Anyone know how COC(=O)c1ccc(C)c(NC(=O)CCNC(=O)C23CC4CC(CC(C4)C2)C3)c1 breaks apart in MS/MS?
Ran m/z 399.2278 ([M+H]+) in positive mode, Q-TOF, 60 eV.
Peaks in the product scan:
#Ion m/z	norm. int.
79.055	0.048
93.070	0.071
107.086	0.062
135.117	1.000
180.138	0.023
